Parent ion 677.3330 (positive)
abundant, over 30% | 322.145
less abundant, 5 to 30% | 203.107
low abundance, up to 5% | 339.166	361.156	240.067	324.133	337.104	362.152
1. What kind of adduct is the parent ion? [2M+H]+
2. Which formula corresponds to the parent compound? C20H22N2O3
3. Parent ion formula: C40H45N4O6+
4. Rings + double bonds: 11
5. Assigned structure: NC(=O)c1ccccc1NC(=O)c1cccc(OC2CCCCC2)c1
6. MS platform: Bruker timsTOF Pro 2
7. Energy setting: 40 eV
